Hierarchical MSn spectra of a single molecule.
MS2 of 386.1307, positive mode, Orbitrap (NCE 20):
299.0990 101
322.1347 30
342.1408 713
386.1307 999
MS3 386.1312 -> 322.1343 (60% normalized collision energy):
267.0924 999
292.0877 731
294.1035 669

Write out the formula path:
C20H18F2N3O3+ -(CHFO2)-> C19H17FN3O+
In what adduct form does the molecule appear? [M+H]+
Best-fit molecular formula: C20H17F2N3O3
Structural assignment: O=C(O)c1cn(-c2ccc(F)cc2)c2cc(N3CCNCC3)c(F)cc2c1=O
What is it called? Sarafloxacin
